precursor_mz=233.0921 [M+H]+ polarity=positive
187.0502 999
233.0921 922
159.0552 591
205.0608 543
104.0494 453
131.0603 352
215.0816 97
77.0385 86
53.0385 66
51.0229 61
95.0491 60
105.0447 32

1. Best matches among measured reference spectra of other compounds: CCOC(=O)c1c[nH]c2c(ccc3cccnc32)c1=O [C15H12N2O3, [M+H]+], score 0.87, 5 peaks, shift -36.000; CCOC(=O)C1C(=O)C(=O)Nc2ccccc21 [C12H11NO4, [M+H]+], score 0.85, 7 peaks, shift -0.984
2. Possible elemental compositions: C12H12N2O3 (+0.1 ppm), C10H14F2N2S (+1.1 ppm), C7H15F3N2OS (-3.9 ppm), C9H13FN2O4 (-4.8 ppm); 8 CHNOPSFCl formulas within 5 ppm
3. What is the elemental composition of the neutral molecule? C12H12N2O3
4. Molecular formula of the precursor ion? C12H13N2O3+
5. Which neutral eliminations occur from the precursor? C2H4 (ethylene) to 205.0608
6. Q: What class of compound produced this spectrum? Diazanaphthalenes / Naphthyridines
7. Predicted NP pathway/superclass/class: Alkaloids / Nicotinic acid alkaloids
8. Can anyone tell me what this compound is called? nalidixic acid
9. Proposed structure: CCn1cc(C(=O)O)c(=O)c2ccc(C)nc21
10. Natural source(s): Phaseolus vulgaris
11. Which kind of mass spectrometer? Orbitrap ID-X, MSn scans merged into one pseudo-MS2
12. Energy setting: NCE 20/40/45/60 merged
